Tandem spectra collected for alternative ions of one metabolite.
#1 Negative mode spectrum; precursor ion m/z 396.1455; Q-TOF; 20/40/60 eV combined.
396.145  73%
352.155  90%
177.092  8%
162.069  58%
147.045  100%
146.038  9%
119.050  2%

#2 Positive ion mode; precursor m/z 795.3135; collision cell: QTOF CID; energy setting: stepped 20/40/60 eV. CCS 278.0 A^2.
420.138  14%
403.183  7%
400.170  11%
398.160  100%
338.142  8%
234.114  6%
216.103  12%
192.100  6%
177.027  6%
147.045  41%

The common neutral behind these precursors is 397.1528 from 396.1455 as [M-H]-; 397.1531 from 795.3135 as [2M+H]+.
FORMULA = C22H23NO6
FRAGMENTS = from the [2M+H]+ precursor, 398.160 C22H24NO6+; 234.114 C13H16NO3+; 216.103 C13H14NO2+; 147.045 C9H7O2+
SMILES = COc1cc2c(cc1OC)C(CC(=O)O)N(C(=O)c1ccc3c(c1)CCO3)CC2
